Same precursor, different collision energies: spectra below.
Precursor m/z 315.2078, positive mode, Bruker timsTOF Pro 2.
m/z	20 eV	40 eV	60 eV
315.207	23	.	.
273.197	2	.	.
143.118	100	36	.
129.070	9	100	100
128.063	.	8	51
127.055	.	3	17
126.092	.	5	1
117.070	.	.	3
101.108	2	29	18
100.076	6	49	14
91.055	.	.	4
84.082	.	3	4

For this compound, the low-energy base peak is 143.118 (C7H15N2O+) and the high-energy base peak is 129.070 (C10H9+).
Fragmented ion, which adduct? [M+H]+. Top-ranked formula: C19H26N2O2. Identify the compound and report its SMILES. CC(=O)N1CCCN(C(=O)CC2CCc3ccccc3C2)CC1.
